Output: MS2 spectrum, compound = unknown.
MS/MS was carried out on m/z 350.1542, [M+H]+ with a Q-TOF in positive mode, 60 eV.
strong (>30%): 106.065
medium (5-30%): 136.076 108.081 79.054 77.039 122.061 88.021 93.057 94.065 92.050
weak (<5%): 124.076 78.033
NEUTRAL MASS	349.1460
PRECURSOR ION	C17H24N3O3S+
FORMULA	C17H23N3O3S
GROUPS	amide, methoxy, thioether, pyridine
SMILES	COc1nc(C)ccc1CNC(=O)C1CSCN1C(=O)C1CCC1
